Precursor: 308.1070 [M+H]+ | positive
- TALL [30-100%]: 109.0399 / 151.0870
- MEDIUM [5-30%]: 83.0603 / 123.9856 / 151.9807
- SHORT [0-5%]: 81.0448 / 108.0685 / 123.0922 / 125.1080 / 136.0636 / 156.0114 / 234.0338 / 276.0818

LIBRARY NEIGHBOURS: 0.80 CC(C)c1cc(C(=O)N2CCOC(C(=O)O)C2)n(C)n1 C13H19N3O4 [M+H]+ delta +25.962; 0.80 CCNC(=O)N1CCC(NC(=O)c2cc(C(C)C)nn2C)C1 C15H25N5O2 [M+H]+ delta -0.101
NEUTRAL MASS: 307.0991
FORMULA: C14H17N3O3S
FRAGMENTS: 151.9807 C6H2NO2S+; 151.0870 C8H11N2O+; 136.0636 C7H8N2O+; 123.9856 C5H2NOS+; 109.0399 C5H5N2O+; 108.0685 C6H8N2+; 83.0603 C4H7N2+; 81.0448 C4H5N2+
SMILES: COC(=O)c1csc(NC(=O)c2cc(C(C)C)nn2C)c1
INSTRUMENT: Bruker timsTOF Pro 2
COLLISION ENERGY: 40 eV
CCS: 177.6
